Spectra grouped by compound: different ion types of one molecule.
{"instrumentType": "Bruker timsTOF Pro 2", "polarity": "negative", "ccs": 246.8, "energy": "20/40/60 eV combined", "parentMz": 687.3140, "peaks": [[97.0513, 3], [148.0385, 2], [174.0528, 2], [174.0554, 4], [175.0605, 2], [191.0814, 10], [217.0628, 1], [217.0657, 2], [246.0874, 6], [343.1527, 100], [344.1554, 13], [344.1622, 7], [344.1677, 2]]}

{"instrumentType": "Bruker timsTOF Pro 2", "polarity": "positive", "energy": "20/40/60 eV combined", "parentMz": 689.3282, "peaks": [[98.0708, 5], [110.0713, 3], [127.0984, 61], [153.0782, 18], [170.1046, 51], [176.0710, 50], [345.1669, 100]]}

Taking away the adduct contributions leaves 344.1606 from 687.3140 as [2M-H]-; 344.1605 from 689.3282 as [2M+H]+.
1. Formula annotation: C16H20N6O3
2. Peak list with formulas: from the [2M+H]+ precursor, 345.1669 C16H21N6O3+; 176.0710 C10H10NO2+; 170.1046 C6H12N5O+; 153.0782 C6H9N4O+; 127.0984 C5H11N4+
3. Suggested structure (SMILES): CCn1cnnc1CNC(=O)NC(C)c1ccc2c(c1)NC(=O)CO2
